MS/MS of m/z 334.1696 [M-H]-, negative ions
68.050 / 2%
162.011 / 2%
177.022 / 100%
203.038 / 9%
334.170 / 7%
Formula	C18H26ClN3O
Precursor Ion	C18H25ClN3O-
Fragments	203.038 C11H8ClN2-; 177.022 C9H6ClN2-
Smiles	CCN(CCO)CCCC(C)Nc1ccnc2cc(Cl)ccc12
Name	Hydroxychloroquine
Instrument	Orbitrap ID-X
Collision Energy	NCE 45%
